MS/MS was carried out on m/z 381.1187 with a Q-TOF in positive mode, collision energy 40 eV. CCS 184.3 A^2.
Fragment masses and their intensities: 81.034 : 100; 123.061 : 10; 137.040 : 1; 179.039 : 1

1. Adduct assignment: [M+H]+
2. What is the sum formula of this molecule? C20H17FN4OS
3. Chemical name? 2-(5-{[(3-fluoro-4-methylphenyl)methyl]sulfanyl}-4-[(furan-2-yl)methyl]-4H-1,2,4-triazol-3-yl)pyridine
4. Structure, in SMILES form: Cc1ccc(CSc2nnc(-c3ccccn3)n2Cc2ccco2)cc1F
